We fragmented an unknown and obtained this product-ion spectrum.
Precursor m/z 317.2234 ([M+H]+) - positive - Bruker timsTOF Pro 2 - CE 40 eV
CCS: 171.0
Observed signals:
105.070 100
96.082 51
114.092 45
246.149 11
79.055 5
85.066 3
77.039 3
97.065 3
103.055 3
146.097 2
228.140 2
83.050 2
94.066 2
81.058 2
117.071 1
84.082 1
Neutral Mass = 316.2151
Precursor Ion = C19H29N2O2+
Fragments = 246.149 C15H20NO2+, 114.092 C6H12NO+, 105.070 C8H9+, 96.082 C6H10N+, 85.066 C5H9O+, 79.055 C6H7+, 77.039 C6H5+
Diagnostic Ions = 77.039 = phenyl
Formula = C19H28N2O2
Rdbe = 7
Groups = amide; alcohol; secondary amine; benzene ring; piperidine
Smiles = C1CN(C(=O)C(C)c2ccccc2)CCC1(CO)NCC1CC1
